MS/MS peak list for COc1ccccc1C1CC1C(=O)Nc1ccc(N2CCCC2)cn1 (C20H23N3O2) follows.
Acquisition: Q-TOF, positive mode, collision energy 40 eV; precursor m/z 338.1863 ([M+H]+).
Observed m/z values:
91.0549 | 236
120.0818 | 149
147.0810 | 790
147.0926 | 992
148.0905 | 147
160.0529 | 372
162.1033 | 342
164.1189 | 999
175.0762 | 152
190.0983 | 218
305.1533 | 235
320.1766 | 306
